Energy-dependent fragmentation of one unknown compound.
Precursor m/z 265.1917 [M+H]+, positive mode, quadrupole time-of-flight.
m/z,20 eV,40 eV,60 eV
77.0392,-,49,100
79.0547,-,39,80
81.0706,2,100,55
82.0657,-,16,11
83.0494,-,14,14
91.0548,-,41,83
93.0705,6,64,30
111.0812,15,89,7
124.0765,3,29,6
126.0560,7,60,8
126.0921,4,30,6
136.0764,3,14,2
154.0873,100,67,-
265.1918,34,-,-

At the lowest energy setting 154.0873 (C8H12NO2+) is the base peak; at the highest, 77.0392 (C6H5+) is.
FORMULA	C15H24N2O2
SMILES	O=C(NC1CC12CCCC2)N1CCC2(CCOC2)C1
